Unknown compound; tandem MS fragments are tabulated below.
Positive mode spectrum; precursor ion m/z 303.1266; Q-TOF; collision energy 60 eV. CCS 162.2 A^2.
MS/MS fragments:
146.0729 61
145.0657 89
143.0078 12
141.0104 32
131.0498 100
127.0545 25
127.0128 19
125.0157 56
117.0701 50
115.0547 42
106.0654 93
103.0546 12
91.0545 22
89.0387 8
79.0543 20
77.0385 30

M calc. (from [M+H]+): 303.1266 - 1.0073 = 302.1193 Da
Elemental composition C17H19ClN2O (+2.4 ppm, RDBE 9), picked from 41 formulas within 10 ppm.
Taking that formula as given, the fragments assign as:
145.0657 C10H9O+, loss of C7H11ClN2
131.0498 C9H7O+, loss of C8H13ClN2
125.0157 C7H6Cl+, loss of C10H14N2O; chlorobenzyl
117.0701 C9H9+, loss of C8H11ClN2O
106.0654 C7H8N+, loss of C10H12ClNO
Note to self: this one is Cc1cccnc1CNC1CCCOc2c(Cl)cccc21, C17H19ClN2O.
